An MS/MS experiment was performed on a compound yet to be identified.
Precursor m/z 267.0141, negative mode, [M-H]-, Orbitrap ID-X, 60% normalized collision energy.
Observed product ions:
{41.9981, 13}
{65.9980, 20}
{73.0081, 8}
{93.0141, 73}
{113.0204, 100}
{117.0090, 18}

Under [M-H]-, neutral M equals 267.0141 + 1.0073 = 268.0214 Da.
Note: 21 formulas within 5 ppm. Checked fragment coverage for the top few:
C12H7ClF2N2O -0.4 ppm, 100%
C10H3F3N4O2 +2.1 ppm, 100%
C7H4F4N4O3 -2.2 ppm, 100%
In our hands C12H7ClF2N2O and C10H3F3N4O2 covered the product ions equally; we went with C12H7ClF2N2O (-0.4 ppm, RDBE 9).
Explained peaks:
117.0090 C6HN2O-, loss of C6H5ClF2
113.0204 C6H3F2-, loss of C6H3ClN2O
93.0141 C6H2F-, loss of C6H4ClFN2O
73.0081 C6H-, loss of C6H5ClF2N2O
41.9981 CNO-, loss of C11H6ClF2N; cyanate
Best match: O=C(Nc1ccc(Cl)nc1)c1ccc(F)c(F)c1 [C12H7ClF2N2O]
